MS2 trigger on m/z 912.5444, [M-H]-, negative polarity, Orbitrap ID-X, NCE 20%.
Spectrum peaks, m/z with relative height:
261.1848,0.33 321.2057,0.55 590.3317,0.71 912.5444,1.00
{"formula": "C51H79NO13", "groups": "carboxylic acid; amide; ketone; alcohol; methoxy; piperidine", "smiles": "COC(CC1CCC(C)C(O)(C(=O)C(=O)N2CCCCC2C(=O)O)O1)C(C)=CC=CC=CC(C)CC(C)C(=O)C(OC)C(O)C(C)=CC(C)C(=O)C=CC(C)CC1CCC(O)C(OC)C1", "name": "Seco Rapamycin"}
